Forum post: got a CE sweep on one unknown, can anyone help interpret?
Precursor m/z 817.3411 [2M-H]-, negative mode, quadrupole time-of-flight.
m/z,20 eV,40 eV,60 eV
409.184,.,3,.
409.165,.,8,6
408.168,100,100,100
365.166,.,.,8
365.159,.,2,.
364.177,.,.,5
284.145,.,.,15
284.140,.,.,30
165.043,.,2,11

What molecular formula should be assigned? C21H23N5O4. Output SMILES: Cc1cc(C)cc(C(=O)N2CCCC(c3nc(-c4cn(C)c(=O)[nH]c4=O)no3)C2)c1.
